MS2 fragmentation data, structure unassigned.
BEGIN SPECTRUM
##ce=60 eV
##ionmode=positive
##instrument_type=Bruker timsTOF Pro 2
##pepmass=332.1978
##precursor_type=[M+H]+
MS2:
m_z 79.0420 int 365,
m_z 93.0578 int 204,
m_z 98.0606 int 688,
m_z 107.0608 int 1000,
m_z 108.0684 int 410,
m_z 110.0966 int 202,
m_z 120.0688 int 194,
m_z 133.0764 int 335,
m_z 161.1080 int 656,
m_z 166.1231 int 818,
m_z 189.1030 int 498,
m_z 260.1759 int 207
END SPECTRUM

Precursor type [M+H]+; M(neutral) = 332.1978 - 1.0073 = 331.1905 Da.
10 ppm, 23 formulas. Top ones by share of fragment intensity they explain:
C11H25N9OS +0.7 ppm, 91%
C18H25N3O3 +2.8 ppm, 100%
C12H26N7O2P +5.9 ppm, 91%
Formula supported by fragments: C18H25N3O3, +2.8 ppm, RDBE 8.
Working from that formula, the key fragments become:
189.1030 C11H13N2O+, loss of C7H13NO2
166.1231 C10H16NO+, loss of C8H10N2O2
161.1080 C10H13N2+, loss of C8H13NO3
107.0608 C6H7N2+, loss of C12H19NO3
98.0606 C5H8NO+, loss of C13H18N2O2
Conclusion: ethyl 4-[4-(pyrrolidine-1-carbonyl)piperidin-1-yl]pyridine-3-carboxylate, C18H25N3O3, CCOC(=O)c1cnccc1N1CCC(C(=O)N2CCCC2)CC1.
Exact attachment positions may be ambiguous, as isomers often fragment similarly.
